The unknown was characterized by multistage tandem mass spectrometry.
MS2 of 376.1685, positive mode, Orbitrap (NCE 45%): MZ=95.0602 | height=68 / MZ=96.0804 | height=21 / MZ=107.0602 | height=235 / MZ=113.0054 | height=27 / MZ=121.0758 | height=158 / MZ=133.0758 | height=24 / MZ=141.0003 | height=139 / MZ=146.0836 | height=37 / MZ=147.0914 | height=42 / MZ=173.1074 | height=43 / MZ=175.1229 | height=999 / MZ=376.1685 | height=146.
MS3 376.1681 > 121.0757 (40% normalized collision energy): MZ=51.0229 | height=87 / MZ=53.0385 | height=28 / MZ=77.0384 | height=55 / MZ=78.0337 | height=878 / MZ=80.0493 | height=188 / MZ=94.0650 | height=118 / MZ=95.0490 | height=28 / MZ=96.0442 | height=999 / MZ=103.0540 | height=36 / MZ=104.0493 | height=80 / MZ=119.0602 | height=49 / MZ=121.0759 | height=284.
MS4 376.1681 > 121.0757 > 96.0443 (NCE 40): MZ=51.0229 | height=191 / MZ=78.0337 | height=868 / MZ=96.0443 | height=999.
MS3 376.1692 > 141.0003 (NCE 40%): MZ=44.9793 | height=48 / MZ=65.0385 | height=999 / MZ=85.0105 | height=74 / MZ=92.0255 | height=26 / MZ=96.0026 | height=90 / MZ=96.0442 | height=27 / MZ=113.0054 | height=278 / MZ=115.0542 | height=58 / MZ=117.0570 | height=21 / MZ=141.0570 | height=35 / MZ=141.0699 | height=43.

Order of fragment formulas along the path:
C19H26N3O3S+ -(C12H17NO3S)-> C7H9N2+
C19H26N3O3S+ -(C13H21N3O)-> C6H5O2S+
Adduct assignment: [M+H]+. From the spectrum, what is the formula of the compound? C19H25N3O3S. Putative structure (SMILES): c1cccc(N2CCC(CNS(=O)(=O)c3ccccc3OCC)CC2)n1.
